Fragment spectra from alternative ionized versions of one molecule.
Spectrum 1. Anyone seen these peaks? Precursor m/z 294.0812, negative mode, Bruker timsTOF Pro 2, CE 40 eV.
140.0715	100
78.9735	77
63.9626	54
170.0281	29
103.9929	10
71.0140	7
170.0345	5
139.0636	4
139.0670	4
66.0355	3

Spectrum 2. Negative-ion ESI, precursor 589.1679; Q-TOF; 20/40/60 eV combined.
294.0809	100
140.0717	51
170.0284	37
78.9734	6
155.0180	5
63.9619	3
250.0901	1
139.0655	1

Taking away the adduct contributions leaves 295.0885 from 294.0812 as [M-H]-; 295.0876 from 589.1679 as [2M-H]-.
1. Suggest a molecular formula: C14H17NO4S
2. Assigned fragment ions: from the [2M-H]- precursor, 294.0809 C14H16NO4S-; 170.0284 C7H8NO2S-; 155.0180 C7H7O2S-; 140.0717 C7H10NO2-; 78.9734 HNO2S-
3. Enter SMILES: O=C(O)C1CC1C1CC1NS(=O)(=O)Cc1ccccc1
